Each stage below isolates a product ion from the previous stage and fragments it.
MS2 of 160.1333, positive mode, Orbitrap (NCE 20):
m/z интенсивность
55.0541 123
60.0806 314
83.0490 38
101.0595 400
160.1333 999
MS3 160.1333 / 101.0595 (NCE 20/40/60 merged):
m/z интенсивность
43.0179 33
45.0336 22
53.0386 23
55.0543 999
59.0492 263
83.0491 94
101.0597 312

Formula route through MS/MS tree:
C8H18NO2+, minus C3H9N gives C5H9O2+
- Name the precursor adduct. [M]+
- Empirical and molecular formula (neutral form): C8H18NO2+
- Canonical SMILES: C[N+](C)(C)CCCCC(=O)O
- Name: delta-Valerobetaine
